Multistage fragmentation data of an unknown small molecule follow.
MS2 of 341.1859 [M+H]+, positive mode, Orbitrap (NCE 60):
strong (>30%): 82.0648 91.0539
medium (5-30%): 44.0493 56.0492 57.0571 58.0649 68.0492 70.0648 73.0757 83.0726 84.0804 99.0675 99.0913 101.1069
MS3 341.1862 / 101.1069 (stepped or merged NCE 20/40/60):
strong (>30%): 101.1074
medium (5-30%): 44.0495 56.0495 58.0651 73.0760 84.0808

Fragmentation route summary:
C20H25N2O3+, minus C15H12O3 gives C5H13N2+
Q: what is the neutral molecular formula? C20H24N2O3. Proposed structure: O=C(COc1ccc(OCc2ccccc2)cc1)N1CCCNCC1.
